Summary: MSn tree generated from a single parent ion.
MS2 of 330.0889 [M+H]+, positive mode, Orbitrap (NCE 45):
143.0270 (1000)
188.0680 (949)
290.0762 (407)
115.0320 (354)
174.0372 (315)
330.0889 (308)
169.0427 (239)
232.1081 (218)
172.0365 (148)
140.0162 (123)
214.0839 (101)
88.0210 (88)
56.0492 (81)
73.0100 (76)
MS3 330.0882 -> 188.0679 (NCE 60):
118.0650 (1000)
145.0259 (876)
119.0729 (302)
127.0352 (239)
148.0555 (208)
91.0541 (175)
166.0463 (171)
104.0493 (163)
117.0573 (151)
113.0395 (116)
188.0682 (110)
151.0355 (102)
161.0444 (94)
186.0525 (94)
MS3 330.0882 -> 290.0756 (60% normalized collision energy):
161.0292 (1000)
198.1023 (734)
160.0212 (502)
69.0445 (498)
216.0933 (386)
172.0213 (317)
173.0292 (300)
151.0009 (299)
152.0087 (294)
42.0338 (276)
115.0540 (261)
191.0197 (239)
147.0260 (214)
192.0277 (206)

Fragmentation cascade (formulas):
C14H15F3N3OS+ -(C5H6N2OS)-> C9H9F3N+
C14H15F3N3OS+ -(F2H2)-> C14H13FN3OS+
- Molecular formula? C14H14F3N3OS
- Putative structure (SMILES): c1(C(F)(F)F)cccc(N2CCN(C3=NC(=O)CS3)CC2)c1
